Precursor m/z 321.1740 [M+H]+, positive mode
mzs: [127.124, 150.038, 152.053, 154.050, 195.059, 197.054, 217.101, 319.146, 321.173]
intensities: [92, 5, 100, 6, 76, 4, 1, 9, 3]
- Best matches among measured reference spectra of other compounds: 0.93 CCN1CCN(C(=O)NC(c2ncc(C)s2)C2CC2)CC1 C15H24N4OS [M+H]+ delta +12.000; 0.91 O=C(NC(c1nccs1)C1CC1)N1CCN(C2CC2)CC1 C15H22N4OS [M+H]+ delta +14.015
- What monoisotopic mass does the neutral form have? 320.1671
- Formula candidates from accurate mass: C16H24N4OS (-1.1 ppm), C16H30ClO2P (-1.5 ppm), C17H25N2O2P (+4.2 ppm), C13H25ClF4N2 (+7.8 ppm); 27 CHNOPSFCl formulas within 10 ppm
- Provide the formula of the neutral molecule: C16H24N4OS
- Annotated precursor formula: C16H25N4OS+
- Seeing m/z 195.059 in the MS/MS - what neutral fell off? C7H14N2
- Structure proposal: Cc1cnc(C(NC(=O)N2CCN(C3CC3)CC2)C2CC2)s1
- What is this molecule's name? 4-cyclopropyl-N-[cyclopropyl(5-methyl-1,3-thiazol-2-yl)methyl]piperazine-1-carboxamide
- Instrument: Bruker timsTOF Pro 2
- Which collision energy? 20 eV
- CCS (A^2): 181.3
